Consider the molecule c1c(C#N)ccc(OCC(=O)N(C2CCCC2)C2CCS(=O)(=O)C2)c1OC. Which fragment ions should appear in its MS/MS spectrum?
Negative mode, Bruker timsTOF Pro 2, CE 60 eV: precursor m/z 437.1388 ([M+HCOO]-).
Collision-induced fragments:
30-100%: 133.0170 | 5-30%: 147.0330; 148.0400; 148.0446 | 0-5%: 102.0340; 118.0320; 185.1087; 185.1140
Collision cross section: 203.7
